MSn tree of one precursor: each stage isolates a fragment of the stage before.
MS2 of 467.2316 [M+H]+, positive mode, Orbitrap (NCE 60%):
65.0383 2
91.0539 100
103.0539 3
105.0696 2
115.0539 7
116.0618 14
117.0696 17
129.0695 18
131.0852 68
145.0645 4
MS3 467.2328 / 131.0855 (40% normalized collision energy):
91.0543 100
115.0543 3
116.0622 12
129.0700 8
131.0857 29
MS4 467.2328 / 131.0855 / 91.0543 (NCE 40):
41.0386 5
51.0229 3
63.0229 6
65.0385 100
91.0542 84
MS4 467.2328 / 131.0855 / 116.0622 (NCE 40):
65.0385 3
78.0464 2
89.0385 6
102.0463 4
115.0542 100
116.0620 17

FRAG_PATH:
C30H31N2O3+, minus C20H20N2O3 gives C10H11+, minus C3H4 gives C7H7+
C30H31N2O3+, minus C20H20N2O3 gives C10H11+, minus CH3 gives C9H8+
1. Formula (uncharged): C30H30N2O3
2. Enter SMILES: CN(C(=O)C1C2C3C=CC(C4C(=O)N(Cc5ccccc5)C(=O)C34)C12)C1CC(c2ccccc2)C1
